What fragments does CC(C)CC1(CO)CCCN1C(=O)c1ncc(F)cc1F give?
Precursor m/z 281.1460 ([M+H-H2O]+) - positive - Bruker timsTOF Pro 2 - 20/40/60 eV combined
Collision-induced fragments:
strong (>30%): 281.147 [C15H19F2N2O+] 142.011 [C6H2F2NO+] 114.015 [C5H2F2N+] 96.081 [C6H10N+]
medium (5-30%): 225.084 [C11H11F2N2O+] 171.037 [C7H5F2N2O+] 159.037 [C6H5F2N2O+] 123.117 [C9H15+]
